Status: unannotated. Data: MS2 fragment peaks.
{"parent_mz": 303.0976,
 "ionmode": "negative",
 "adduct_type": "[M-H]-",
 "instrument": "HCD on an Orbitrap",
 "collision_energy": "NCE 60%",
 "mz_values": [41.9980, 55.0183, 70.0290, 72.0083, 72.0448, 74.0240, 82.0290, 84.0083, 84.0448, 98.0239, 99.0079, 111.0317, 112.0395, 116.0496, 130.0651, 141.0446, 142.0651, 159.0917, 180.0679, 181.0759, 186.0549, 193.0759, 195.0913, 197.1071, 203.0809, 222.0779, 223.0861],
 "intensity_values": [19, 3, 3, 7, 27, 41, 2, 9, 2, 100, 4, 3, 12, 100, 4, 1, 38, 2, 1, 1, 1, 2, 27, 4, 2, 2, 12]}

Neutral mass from [M-H]-: 303.0976 + 1.0073 = 304.1049 Da.
Formula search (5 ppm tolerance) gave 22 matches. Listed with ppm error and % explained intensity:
C9H17N6O4P 0.0 ppm, 96%
C13H18F2N2O2S -2.7 ppm, 88%
C15H16N2O5 -3.4 ppm, 100%
C13H15F3N2O3 +4.6 ppm, 88%
Best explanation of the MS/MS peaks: C15H16N2O5 (-3.4 ppm, RDBE 9).
Product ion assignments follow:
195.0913 C13H11N2-, loss of C2H4O5
142.0651 C10H8N-, loss of C5H7NO5
116.0496 C8H6N-, loss of C7H9NO5
98.0239 C4H4NO2-, loss of C11H11NO3
74.0240 C2H4NO2-, loss of C13H11NO3; glycinate
72.0448 C3H6NO-, loss of C12H9NO4
41.9980 CNO-, loss of C14H15NO4; cyanate
Fragmentation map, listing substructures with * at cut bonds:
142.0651 *C(*)Cc1c[nH]c2ccccc12
116.0496 *c1c[nH]c2ccccc12
98.0239 *NC(=O)CCC(*)=O
74.0240 *NC(*)C(=O)O
Matched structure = N-(3-carboxypropanoyl)tryptophan, C15H16N2O5, C(=O)(CCC(=O)O)NC(Cc1c[nH]c2ccccc12)C(=O)O
Is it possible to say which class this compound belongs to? Organic acids and derivatives > Carboxylic acids and derivatives > Amino acids, peptides, and analogues
Source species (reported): Glycine max
